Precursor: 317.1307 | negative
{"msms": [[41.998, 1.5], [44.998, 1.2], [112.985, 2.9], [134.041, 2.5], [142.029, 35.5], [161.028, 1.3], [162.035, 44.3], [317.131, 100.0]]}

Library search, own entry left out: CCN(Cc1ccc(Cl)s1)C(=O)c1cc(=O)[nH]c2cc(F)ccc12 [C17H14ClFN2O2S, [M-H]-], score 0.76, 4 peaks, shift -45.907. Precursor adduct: [M-H]-. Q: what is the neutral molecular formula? C17H19FN2O3. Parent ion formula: C17H18FN2O3-. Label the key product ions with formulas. 142.029 C9H4NO-. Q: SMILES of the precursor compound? CCC1(C)COCCN1C(=O)c1cc(=O)[nH]c2ccc(F)cc12. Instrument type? Orbitrap ID-X. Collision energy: merged NCE 20/60.
